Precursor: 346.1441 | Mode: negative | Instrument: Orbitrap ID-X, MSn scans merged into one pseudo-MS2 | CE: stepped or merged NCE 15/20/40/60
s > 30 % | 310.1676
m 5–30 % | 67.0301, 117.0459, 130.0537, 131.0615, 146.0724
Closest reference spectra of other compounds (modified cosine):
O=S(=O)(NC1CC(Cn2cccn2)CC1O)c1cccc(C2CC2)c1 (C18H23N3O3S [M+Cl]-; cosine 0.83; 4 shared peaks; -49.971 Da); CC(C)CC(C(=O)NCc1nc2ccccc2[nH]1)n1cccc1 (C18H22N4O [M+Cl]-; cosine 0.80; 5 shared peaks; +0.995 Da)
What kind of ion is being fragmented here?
[M+Cl]-
Monoisotopic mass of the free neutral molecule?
311.1746
Formula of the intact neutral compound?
C17H21N5O
Assigned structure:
OC1CC(Cn2cccn2)CC1NCc1cccc2cn[nH]c12
